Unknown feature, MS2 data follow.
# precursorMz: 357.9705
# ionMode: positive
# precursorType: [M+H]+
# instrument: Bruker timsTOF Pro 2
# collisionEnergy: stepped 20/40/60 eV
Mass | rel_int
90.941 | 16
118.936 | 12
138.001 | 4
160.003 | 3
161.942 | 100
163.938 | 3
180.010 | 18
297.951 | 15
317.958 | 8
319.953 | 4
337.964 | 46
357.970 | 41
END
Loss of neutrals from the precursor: FH (hydrogen fluoride) to 337.964
What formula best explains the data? C10H7ClF3N3O2S2
Resolved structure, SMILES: Cc1csc(C(NC(=O)c2snc(O)c2Cl)C(F)(F)F)n1
What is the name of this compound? 4-chloro-3-hydroxy-N-[2,2,2-trifluoro-1-(4-methyl-1,3-thiazol-2-yl)ethyl]-1,2-thiazole-5-carboxamide
